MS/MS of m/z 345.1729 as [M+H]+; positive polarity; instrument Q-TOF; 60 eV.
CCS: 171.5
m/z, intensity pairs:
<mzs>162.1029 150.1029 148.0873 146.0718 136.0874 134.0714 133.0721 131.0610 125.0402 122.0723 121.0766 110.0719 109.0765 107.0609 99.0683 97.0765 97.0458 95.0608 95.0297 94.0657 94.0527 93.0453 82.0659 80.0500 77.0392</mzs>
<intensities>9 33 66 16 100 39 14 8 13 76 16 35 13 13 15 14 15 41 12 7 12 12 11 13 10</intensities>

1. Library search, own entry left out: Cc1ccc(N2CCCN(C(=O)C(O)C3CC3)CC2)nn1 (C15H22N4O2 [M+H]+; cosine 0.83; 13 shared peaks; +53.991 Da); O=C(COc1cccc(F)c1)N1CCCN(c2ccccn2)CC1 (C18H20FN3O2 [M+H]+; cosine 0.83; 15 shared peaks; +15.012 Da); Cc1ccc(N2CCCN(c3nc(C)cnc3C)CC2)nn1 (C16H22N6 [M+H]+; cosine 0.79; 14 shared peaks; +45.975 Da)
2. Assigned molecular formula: C18H21FN4O2
3. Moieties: amide, benzene ring, aryl fluoride
4. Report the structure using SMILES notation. Cc1ccc(N2CCCN(C(=O)COc3ccccc3F)CC2)nn1
5. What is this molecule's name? 2-(2-fluorophenoxy)-1-[4-(6-methylpyridazin-3-yl)-1,4-diazepan-1-yl]ethan-1-one
